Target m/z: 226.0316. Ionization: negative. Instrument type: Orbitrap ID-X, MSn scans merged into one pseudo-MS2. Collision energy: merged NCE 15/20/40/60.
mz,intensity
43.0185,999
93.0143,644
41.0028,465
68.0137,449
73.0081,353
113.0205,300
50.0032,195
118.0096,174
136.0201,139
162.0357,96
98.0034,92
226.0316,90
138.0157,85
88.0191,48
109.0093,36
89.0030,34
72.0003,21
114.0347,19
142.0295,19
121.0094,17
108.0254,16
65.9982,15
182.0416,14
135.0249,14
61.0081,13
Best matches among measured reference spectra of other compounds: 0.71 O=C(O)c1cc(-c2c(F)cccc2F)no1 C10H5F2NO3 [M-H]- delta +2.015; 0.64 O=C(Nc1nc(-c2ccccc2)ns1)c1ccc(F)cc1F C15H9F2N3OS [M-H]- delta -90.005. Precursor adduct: [M-H]-. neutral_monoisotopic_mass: 227.0394. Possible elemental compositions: C6H6FN7S (-0.3 ppm), C7H12Cl2FN3 (-1.6 ppm), C10H7F2NO3 (-2.3 ppm), C7H14ClNO3S (+2.6 ppm); 9 CHNOPSFCl formulas within 5 ppm. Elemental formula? C10H7F2NO3. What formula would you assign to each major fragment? 93.0143 C6H2F-; 43.0185 C2H3O-; 41.0028 C2HO-. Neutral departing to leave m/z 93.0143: C4H4FNO3. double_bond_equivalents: 7. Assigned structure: O=C(O)C1CC(c2cc(F)ccc2F)=NO1.
